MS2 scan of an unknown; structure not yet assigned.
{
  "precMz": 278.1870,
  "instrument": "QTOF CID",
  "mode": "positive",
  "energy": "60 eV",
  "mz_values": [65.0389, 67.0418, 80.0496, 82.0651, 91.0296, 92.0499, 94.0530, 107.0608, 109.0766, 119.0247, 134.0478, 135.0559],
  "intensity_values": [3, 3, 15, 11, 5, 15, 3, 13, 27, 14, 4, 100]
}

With [M+H]+ as the ion type, we get M = 278.1870 - 1.0073 = 277.1797.
Accurate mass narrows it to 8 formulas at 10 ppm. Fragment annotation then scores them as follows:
C8H23N9S 0.0 ppm, 29%
C12H24FN3O3 -1.6 ppm, 7%
C15H23N3O2 +2.5 ppm, 100%
C10H24ClN7 +5.6 ppm, 60%
C8H20FN9O +8.1 ppm, 31%
Record: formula C15H23N3O2; mass accuracy +2.5 ppm; RDBE 6; chosen by fragment support.
Candidate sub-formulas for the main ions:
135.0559 C7H7N2O+, loss of C8H17NO
134.0478 C7H6N2O+, loss of C8H18NO
119.0247 C6H3N2O+, loss of C9H21NO
109.0766 C6H9N2+, loss of C9H15NO2
107.0608 C6H7N2+, loss of C9H17NO2
92.0499 C6H6N+, loss of C9H18N2O2
91.0296 C5H3N2+, loss of C10H21NO2
82.0651 C5H8N+, loss of C10H16N2O2
80.0496 C5H6N+, loss of C10H18N2O2
Candidate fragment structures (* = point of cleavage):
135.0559 *C(=O)Nc1cncc(C)c1
134.0478 *C(=O)Nc1cncc(C)c1
119.0247 *C(=O)Nc1cncc(*)c1
109.0766 *Nc1cncc(C)c1
Assigned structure Cc1cncc(NC(=O)NCC2CCOC2C(C)C)c1; molecular formula C15H23N3O2.
